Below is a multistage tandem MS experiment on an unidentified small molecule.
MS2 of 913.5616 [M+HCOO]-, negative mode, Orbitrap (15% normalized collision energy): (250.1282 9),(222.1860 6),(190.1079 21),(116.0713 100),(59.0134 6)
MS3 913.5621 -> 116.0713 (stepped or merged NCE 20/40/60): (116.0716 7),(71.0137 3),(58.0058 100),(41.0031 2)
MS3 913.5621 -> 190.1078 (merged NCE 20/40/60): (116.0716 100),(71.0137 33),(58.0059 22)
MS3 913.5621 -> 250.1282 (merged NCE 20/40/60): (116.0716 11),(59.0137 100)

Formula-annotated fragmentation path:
C47H81N2O15- -(C42H71NO13)-> C5H10NO2-
C47H81N2O15- -(C39H65NO11)-> C8H16NO4-
FORMULA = C46H80N2O13
SMILES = CCC1OC(=O)CC(O)C(C)C(OC2OC(C)C(O)C(N(C)C)C2O)C(CCN2CC(C)CC(C)C2)CC(C)C(=O)C=CC(C)=CC1COC1OC(C)C(O)C(OC)C1OC
NAME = Tilmicosin
